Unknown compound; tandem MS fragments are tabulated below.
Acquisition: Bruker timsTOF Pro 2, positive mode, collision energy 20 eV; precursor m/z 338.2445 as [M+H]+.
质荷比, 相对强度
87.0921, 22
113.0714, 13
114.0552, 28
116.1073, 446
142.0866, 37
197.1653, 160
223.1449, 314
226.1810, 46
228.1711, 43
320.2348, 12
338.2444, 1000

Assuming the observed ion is [M+H]+, M is 338.2445 - 1.0073 = 337.2372 Da.
Searched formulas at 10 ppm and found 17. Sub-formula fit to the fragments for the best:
C11H31N9OS 0.0 ppm, 90%
C18H31N3O3 +2.0 ppm, 99%
C13H32ClN7O +4.6 ppm, 70%
C11H28FN9O2 +6.6 ppm, 95%
Fragment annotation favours C18H31N3O3, with a +2.0 ppm error and RDBE of 5.
Fragment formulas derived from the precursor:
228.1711 C11H22N3O2+, loss of C7H10O
223.1449 C12H19N2O2+, loss of C6H13NO
197.1653 C11H21N2O+, loss of C7H11NO2
142.0866 C7H12NO2+, loss of C11H20N2O
116.1073 C6H14NO+, loss of C12H18N2O2
Fragment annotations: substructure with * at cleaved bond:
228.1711 *N1CCC(NC(=O)N2CCCC2CCO)C1
223.1449 *C(=O)NC1CCN(C(=O)C2CCCCC2)C1
197.1653 *NC1CCN(C(=O)C2CCCCC2)C1
142.0866 *C(=O)N1CCCC1CCO
Identified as O=C(C1CCCCC1)N1CCC(NC(=O)N2CCCC2CCO)C1 (molecular formula C18H31N3O3).
